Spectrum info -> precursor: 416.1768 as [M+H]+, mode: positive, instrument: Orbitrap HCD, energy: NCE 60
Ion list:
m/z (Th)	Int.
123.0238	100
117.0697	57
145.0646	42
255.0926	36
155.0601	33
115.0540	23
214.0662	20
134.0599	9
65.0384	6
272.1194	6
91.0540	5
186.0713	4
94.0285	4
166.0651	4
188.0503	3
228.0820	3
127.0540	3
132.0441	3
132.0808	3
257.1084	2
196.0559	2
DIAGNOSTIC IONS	91.0540 = benzyl/tropylium
FORMULA	C25H22FN3O2
RDBE	16
GROUPS	amide; benzene ring; aryl fluoride
NAME	2-fluoro-N-(3-{N-[(2-phenylcyclopropyl)carbonyl]ethanehydrazonoyl}phenyl)benzamide
SMILES	CC(=NNC(=O)C1CC1c1ccccc1)c1cccc(NC(=O)c2ccccc2F)c1
